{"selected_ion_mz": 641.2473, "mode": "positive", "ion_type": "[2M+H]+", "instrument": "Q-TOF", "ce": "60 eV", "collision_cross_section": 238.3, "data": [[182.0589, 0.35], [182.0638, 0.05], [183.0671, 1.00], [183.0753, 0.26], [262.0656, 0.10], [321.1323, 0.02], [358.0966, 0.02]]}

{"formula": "C16H20N2O3S", "groups": "sulfone, secondary amine, benzene ring, pyridine", "smiles": "CC(C)NCc1cccnc1Oc1cccc(S(C)(=O)=O)c1"}
